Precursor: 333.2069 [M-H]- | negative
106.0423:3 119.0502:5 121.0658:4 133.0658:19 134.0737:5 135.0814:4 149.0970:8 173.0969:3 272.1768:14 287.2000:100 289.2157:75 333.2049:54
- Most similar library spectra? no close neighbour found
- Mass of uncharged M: 334.2144
- Chemical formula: C20H30O4
- The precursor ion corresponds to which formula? C20H29O4-
- How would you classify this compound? Organoheterocyclic compounds > Naphthofurans
- Resolved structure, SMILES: CC1C2=CC(=O)OC2(O)CC2C1CCC1C(C)(C)CCC(O)C21C
- Which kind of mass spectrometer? Orbitrap ID-X, MSn scans merged into one pseudo-MS2
- CE: NCE 20/40/45/60 merged
